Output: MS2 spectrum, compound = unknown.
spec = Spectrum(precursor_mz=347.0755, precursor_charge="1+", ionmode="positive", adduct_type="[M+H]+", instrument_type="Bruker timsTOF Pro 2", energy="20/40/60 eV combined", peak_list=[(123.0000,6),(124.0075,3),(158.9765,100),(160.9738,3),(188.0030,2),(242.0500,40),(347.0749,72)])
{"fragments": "242.0500 C12H14Cl2N+, 158.9765 C7H5Cl2+, 123.0000 C7H4Cl+", "formula": "C15H20Cl2N2OS", "rdbe": "6", "groups": "amide, tertiary amine, thioether, benzene ring, piperidine, aryl chloride", "smiles": "CSCC(=O)NC1CCN(Cc2cc(Cl)cc(Cl)c2)CC1"}
